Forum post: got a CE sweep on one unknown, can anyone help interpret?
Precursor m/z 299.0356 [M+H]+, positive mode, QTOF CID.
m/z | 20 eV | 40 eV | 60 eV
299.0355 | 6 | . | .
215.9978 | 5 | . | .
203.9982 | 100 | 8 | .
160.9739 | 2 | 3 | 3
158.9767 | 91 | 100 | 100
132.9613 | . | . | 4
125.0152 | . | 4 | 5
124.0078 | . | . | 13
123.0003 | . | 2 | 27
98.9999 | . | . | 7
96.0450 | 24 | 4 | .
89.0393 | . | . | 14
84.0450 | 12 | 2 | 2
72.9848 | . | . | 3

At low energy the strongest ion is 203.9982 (C8H8Cl2NO+), but at high energy 158.9767 (C7H5Cl2+) outgrows it.
Fragments	203.9982 C8H8Cl2NO+, 158.9767 C7H5Cl2+, 124.0078 C7H5Cl+, 123.0003 C7H4Cl+, 96.0450 C5H6NO+, 89.0393 C7H5+, 84.0450 C4H6NO+
Formula	C13H12Cl2N2O2
Smiles	Cc1oncc1CNC(=O)Cc1c(Cl)cccc1Cl
